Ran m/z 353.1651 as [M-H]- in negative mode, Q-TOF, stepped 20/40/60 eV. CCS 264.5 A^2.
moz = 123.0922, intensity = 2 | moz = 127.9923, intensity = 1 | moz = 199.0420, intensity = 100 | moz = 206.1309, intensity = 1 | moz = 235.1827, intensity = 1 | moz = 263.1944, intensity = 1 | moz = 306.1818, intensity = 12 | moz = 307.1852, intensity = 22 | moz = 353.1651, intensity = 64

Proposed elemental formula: C16H26N4O3S
Best-matching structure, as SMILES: C1CCCC(NC(=O)CSc2n[nH]c(=O)n2CC2CCCO2)CC1
